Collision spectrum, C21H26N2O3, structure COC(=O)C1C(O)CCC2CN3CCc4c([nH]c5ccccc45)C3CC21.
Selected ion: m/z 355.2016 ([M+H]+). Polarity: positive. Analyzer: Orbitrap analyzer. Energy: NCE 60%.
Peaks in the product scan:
106.0646:2[C7H8N+] 117.0695:11[C9H9+] 134.0960:5[C9H12N+] 143.0725:6[C10H9N+] 144.0803:100[C10H10N+] 145.0642:2 162.0909:2[C10H12NO+] 212.1278:2[C11H18NO3+]
